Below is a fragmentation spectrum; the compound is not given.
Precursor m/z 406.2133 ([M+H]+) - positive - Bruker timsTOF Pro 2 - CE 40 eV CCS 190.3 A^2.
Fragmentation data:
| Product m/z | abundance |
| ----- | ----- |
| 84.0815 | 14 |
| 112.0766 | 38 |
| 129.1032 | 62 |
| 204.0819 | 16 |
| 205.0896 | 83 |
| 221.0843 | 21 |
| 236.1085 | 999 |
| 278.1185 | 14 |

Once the [M+H]+ adduct is accounted for, M = 406.2133 - 1.0073 = 405.2060 Da.
Only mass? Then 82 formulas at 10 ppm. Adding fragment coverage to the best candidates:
C24H27N3O3 +1.9 ppm, 100%
C16H28F5N3O3 +2.3 ppm, 97%
C15H32N7O2PS -3.8 ppm, 97%
C18H28N7O2P +4.5 ppm, 97%
C24H27N3O3 explains the most fragment signal, so it is taken as the formula (+1.9 ppm, 13 rings plus double bonds).
So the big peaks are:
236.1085 C16H14NO+, loss of C8H14N2O2
205.0896 C15H11N+, loss of C9H17N2O3
129.1032 C6H13N2O+, loss of C18H15NO2
112.0766 C6H10NO+, loss of C18H18N2O2
All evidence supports C24H27N3O3 with the connectivity COc1ccc(-c2[nH]c3ccccc3c2CCC(=O)N2CCCC(C(N)=O)C2)cc1.
